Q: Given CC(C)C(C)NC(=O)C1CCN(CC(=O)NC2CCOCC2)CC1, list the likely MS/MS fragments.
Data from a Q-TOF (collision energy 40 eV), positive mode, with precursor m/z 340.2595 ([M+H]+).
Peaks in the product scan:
strong (>30%): 211.1812 [C12H23N2O+]
medium (5-30%): 96.0819 [C6H10N+] 123.0927 [C7H11N2+] 124.0766 [C7H10NO+] 126.0922 [C7H12NO+] 168.1393 [C10H18NO+] 225.1608 [C12H21N2O2+] 253.1557 [C13H21N2O3+]
weak (<5%): 98.0613 [C5H8NO+] 112.0767 [C6H10NO+] 182.1548 [C11H20NO+] 340.2607 [C18H34N3O3+]
CCS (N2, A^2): 195.5
